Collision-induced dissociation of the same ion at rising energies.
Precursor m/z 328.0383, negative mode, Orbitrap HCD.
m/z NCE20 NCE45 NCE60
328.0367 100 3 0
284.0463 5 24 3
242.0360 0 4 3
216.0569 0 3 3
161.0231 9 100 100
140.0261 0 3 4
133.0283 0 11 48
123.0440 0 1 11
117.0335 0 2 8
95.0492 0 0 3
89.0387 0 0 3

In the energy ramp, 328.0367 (C17H11ClNO4-) starts as the base peak and 161.0231 (C9H5O3-) ends as it.
ADDUCT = [M-H]-
FORMULA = C17H12ClNO4
SMILES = Cc1ccc(Cl)cc1NC(=O)c1cc2ccc(O)cc2oc1=O
